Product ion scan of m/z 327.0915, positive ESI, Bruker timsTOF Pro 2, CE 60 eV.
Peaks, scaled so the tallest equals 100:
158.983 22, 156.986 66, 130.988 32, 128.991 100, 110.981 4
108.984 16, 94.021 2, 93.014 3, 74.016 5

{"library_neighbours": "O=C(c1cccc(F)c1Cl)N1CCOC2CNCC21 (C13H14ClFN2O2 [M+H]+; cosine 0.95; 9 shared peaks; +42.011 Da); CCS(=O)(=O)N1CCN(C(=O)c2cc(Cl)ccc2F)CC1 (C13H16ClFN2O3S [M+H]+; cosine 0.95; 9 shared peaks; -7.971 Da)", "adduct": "[M+H]+", "formula": "C15H16ClFN2O3", "smiles": "O=C1OCCC1N1CCN(C(=O)c2ccc(F)cc2Cl)CC1"}
